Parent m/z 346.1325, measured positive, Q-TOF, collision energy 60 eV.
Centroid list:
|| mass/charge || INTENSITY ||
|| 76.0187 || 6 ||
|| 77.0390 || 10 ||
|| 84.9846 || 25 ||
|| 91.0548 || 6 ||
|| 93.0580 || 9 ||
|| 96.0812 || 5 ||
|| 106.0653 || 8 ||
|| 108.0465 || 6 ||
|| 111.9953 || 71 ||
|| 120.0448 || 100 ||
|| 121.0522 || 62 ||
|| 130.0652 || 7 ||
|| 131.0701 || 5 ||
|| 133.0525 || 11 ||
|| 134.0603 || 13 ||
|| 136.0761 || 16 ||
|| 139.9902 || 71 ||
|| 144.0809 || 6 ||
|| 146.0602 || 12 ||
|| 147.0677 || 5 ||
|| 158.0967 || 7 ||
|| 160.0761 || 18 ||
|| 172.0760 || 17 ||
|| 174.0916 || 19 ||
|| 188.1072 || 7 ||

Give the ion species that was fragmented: [M+H]+. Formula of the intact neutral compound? C18H20ClN3O2. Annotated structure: COc1ccccc1N1CCC(CNC(=O)c2ccncc2Cl)C1.
